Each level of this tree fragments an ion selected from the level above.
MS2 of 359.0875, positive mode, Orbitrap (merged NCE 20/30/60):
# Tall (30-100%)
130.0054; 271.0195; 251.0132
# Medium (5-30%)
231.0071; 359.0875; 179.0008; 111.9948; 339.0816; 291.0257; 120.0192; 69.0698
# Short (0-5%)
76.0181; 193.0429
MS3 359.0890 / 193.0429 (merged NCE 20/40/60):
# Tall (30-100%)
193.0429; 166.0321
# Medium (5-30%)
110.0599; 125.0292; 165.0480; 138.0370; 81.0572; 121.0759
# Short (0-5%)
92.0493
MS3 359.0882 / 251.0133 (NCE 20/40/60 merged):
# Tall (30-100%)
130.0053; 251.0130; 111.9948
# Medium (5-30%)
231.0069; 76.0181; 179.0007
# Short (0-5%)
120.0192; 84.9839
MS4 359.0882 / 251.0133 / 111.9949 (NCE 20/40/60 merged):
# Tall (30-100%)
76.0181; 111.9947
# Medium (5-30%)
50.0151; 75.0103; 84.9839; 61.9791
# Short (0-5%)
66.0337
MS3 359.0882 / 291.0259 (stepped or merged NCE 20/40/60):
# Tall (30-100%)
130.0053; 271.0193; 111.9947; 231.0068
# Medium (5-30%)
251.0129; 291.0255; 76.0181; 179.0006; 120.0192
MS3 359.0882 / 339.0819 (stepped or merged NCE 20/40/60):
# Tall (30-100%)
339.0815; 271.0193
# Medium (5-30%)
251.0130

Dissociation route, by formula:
C15H15ClF3N4O+, minus C5H10F2 gives C10H5ClFN4O+, minus C5H2FN3O gives C5H3ClN+
C15H15ClF3N4O+, minus C5H8 gives C10H7ClF3N4O+
C15H15ClF3N4O+, minus FH gives C15H14ClF2N4O+
Name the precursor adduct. [M+H]+. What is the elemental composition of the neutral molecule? C15H14ClF3N4O. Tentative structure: O=C(NC1CCCC1)c1cnn(-c2ncccc2Cl)c1C(F)(F)F.
